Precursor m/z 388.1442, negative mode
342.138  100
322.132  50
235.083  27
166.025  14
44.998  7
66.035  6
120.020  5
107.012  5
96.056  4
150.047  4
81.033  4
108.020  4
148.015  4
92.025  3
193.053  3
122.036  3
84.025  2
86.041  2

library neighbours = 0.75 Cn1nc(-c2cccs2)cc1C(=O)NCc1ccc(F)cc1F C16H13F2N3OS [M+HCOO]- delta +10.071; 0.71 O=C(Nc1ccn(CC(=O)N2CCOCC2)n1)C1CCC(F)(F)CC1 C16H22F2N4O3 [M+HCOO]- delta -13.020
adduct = [M+HCOO]-
formula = C14H19F2N5O3
smiles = O=C(Cn1cc(NC(=O)N2CCC(F)(F)C2)cn1)N1CCOCC1
instrument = Orbitrap ID-X, MSn scans merged into one pseudo-MS2
collision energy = merged NCE 15/20/40/60
